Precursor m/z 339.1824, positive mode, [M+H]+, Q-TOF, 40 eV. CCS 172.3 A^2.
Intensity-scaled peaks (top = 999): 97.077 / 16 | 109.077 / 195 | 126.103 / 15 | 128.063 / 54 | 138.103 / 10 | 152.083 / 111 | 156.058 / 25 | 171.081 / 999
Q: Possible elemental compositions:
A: C13H28Cl2N6 (-0.4 ppm), C19H22N4O2 (+2.5 ppm), C11H26N6O4S (+4.4 ppm), C16H28F2O3S (+7.1 ppm); 38 CHNOPSFCl formulas within 10 ppm
Q: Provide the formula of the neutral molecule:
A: C19H22N4O2
Q: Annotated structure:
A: COc1ccc2cc(CNC(=O)NCCc3ccnn3C)ccc2c1
Q: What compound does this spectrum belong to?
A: 1-[(6-methoxynaphthalen-2-yl)methyl]-3-[2-(1-methyl-1H-pyrazol-5-yl)ethyl]urea
